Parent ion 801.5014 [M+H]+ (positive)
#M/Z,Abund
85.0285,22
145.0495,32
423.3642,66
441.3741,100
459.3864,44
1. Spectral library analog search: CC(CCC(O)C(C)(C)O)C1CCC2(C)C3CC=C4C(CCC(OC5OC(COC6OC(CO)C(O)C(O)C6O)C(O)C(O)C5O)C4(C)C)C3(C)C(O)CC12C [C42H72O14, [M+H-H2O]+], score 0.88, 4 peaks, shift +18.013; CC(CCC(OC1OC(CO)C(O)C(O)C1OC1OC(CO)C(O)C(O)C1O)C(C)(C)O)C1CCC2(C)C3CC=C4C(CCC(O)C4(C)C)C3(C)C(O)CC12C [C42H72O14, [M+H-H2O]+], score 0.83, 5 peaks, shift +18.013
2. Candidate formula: C42H72O14
3. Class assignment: Lipids and lipid-like molecules > Steroids and steroid derivatives > Steroidal glycosides
4. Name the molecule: Mogroside IIe
5. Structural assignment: CC(CCC(OC1OC(CO)C(O)C(O)C1O)C(C)(C)O)C1CCC2(C)C3CC=C4C(CCC(OC5OC(CO)C(O)C(O)C5O)C4(C)C)C3(C)C(O)CC12C
6. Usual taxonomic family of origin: Cucurbitaceae
7. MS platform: Orbitrap ID-X
8. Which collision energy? NCE 15%
